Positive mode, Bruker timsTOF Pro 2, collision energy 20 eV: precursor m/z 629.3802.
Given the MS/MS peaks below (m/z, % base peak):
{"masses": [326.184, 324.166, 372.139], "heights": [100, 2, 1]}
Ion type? [2M+Na]+
Identify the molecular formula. C17H25N3O2
What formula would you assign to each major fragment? 326.184 C17H25N3NaO2+
What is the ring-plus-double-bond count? 7
